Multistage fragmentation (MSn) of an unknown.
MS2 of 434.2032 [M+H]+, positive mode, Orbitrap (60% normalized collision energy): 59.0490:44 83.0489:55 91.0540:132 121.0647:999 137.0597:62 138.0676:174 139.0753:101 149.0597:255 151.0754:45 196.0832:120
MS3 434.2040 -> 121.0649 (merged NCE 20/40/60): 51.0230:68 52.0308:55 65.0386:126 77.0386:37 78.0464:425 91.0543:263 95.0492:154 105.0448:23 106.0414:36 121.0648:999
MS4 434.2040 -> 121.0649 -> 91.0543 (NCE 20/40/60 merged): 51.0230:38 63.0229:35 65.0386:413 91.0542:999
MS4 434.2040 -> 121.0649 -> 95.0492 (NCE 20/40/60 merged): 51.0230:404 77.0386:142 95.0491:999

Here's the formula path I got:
C20H28N5O6+ -(C12H19N5O5)-> C8H9O+ -(CH2O)-> C7H7+
C20H28N5O6+ -(C12H19N5O5)-> C8H9O+ -(C2H2)-> C6H7O+
Q: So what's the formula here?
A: C20H27N5O6
Q: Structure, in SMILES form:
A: COCCn1c(NC(CO)c2ccc(OC)c(OC)c2)nc2c1c(=O)n(C)c(=O)n2C
Q: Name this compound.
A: Sdz mks 492
